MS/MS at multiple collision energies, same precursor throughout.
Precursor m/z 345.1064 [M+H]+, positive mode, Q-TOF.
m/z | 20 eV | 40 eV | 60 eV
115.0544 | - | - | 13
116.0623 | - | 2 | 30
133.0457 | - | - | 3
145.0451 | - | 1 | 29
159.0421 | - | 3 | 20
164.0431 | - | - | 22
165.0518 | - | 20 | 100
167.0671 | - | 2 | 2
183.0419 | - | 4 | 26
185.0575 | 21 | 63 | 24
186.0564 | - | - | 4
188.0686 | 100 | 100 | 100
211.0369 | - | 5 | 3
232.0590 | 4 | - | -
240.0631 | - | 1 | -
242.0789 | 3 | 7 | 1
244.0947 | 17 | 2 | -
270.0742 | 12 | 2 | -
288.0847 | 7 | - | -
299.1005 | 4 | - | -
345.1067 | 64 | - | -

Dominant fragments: 270.0742 C13H11F3NO2+; 244.0947 C12H13F3NO+; 188.0686 C9H9F3N+; 185.0575 C10H8F3+; 183.0419 C10H6F3+; 164.0431 C10H6F2+; 159.0421 C8H6F3+. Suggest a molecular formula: C15H15F3N2O4. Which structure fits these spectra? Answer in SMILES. CN1C(=O)CC(C(=O)NCC(=O)O)C1c1ccc(C(F)(F)F)cc1.
